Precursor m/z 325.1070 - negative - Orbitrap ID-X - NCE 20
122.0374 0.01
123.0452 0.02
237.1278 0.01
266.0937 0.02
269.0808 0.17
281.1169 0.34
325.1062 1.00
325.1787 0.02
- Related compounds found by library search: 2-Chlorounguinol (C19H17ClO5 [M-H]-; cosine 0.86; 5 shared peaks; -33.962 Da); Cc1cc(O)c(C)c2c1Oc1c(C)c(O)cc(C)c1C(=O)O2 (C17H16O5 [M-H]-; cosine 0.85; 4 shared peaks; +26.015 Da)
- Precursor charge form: [M-H]-
- What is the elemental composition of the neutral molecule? C19H18O5
- MS2 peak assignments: 281.1169 C18H17O3-, 269.0808 C16H13O4-
- NP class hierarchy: Polyketides > Aromatic polyketides
- Structural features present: lactone, phenol, benzene ring
- Report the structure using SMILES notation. Oc1cc(C(C)=CC)c2c(c1C)OC(=O)c1c(C)cc(O)cc1O2
- Annotated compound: Unguinol
- Which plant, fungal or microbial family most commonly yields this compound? Trichocomaceae
